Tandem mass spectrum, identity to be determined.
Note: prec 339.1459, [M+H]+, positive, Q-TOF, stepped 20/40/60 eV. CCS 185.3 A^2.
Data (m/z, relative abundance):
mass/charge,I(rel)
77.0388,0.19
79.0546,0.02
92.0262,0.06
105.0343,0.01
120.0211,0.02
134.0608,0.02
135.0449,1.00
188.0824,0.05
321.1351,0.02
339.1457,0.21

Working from [M+H]+: M = 339.1459 - 1.0073 = 338.1386 Da.
Formula: C18H18N4O3, +2.2 ppm, RDBE 12 (one of 53 candidates at 10 ppm).
Formulas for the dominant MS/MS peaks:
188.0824 C10H10N3O+, loss of C8H9NO2
135.0449 C8H7O2+, loss of C10H12N4O; methylenedioxybenzyl or methoxybenzoyl
77.0388 C6H5+, loss of C12H14N4O3; phenyl
Structure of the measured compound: 2-methoxy-N-{[5-(4-methoxyphenyl)-1H-1,2,4-triazol-3-yl]methyl}benzamide, C18H18N4O3, COc1ccc(-c2nc(CNC(=O)c3ccccc3OC)n[nH]2)cc1.
Remember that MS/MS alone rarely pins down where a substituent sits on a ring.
